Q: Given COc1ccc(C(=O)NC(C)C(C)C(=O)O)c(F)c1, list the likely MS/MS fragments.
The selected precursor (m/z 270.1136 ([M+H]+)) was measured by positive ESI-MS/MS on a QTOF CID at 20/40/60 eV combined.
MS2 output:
75.023,0.020[C6H3+] 77.039,0.048[C6H5+] 82.022,0.034[C5H3F+] 95.029,0.109[C6H4F+] 97.045,0.023[C6H6F+] 110.016,0.153[C6H3FO+] 153.035,1.000[C8H6FO2+] 196.077,0.063[C10H11FNO2+] 252.103,0.054[C13H15FNO3+]
Collision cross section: 155.9
